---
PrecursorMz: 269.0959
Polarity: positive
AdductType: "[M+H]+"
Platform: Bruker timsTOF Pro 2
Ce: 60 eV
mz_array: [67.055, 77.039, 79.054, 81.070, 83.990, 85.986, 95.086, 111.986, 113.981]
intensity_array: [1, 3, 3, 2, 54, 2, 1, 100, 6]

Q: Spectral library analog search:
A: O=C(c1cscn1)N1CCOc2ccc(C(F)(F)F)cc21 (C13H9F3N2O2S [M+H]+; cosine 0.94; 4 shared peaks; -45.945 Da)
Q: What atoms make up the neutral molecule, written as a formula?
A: C12H16N2O3S
Q: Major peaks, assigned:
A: 111.986 C4H2NOS+, 83.990 C3H2NS+, 79.054 C6H7+
Q: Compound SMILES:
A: O=C(O)CCC1CCCCN1C(=O)c1cscn1
